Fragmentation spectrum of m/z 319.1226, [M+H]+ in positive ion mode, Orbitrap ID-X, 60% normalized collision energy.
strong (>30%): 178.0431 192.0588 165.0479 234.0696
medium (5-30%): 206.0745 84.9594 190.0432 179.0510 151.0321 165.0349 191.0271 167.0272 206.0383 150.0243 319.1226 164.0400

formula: C15H18N4O2S
fragments: 234.0696 C11H12N3OS+; 206.0745 C10H12N3S+; 192.0588 C9H10N3S+; 190.0432 C9H8N3S+; 178.0431 C8H8N3S+
smiles: Cc1csc2c(N3CCOC(C(=O)NC4CC4)C3)ncnc12
